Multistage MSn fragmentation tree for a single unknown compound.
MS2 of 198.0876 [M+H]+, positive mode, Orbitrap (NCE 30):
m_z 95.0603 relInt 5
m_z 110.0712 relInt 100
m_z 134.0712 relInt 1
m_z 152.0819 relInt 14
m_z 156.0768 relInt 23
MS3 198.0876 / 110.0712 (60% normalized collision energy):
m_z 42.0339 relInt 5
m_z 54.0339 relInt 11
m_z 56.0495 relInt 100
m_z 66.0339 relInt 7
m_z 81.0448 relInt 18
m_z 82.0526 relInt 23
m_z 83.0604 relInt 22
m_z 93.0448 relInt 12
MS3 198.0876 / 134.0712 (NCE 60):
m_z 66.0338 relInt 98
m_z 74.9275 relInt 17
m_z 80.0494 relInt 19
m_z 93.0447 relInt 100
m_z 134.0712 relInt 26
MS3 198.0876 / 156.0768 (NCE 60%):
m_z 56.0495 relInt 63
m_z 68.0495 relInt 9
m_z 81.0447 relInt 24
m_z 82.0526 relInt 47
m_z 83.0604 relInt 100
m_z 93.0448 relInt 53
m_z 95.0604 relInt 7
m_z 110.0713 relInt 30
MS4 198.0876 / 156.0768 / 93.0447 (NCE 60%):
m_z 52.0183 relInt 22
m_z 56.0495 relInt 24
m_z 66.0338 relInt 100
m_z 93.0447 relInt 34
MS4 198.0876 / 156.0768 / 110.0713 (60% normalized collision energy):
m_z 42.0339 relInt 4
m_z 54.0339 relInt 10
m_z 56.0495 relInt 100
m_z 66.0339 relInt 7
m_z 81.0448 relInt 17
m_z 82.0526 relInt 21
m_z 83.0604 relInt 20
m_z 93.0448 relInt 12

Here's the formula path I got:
C8H12N3O3+, minus C3H4O3 gives C5H8N3+
C8H12N3O3+, minus CH4O3 gives C7H8N3+
C8H12N3O3+, minus C2H2O gives C6H10N3O2+, minus CH5NO2 gives C5H5N2+
C8H12N3O3+, minus C2H2O gives C6H10N3O2+, minus CH2O2 gives C5H8N3+
Q: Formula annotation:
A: C8H11N3O3
Q: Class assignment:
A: Carboxylic acids and derivatives / Amino acids, peptides, and analogues
Q: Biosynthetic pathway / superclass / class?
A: Amino acids and Peptides / Small peptides
Q: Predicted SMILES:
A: CC(=O)NC(Cc1cnc[nH]1)C(=O)O
Q: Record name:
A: N-Acetyl-L-histidine
